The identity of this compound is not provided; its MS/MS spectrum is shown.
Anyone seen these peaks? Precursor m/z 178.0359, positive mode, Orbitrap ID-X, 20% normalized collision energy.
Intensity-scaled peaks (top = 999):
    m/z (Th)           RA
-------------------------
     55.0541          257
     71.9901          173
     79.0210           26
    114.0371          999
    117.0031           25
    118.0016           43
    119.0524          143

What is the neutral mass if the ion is [M+H]+? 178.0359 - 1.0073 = 177.0286 Da.
With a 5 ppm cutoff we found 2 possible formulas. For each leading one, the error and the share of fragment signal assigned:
C6H3N5O2 -0.3 ppm, 0%
C6H11NOS2 +2.4 ppm, 96%
Alternative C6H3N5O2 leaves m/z 114.0371 unexplained; C6H11NOS2 annotates it as C5H8NS+.
Chosen: C6H11NOS2. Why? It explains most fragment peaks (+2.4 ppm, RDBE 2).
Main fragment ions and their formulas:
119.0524 C5H11OS+, loss of CHNS
114.0371 C5H8NS+, loss of CH4OS
71.9901 C2H2NS+, loss of C4H10OS
55.0541 C4H7+, loss of C2H5NOS2
Classification: Sulfoxides
Result: 4-Methylsulfinylbutyl isothiocyanate | C6H11NOS2 | C[S+]([O-])CCCCN=C=S
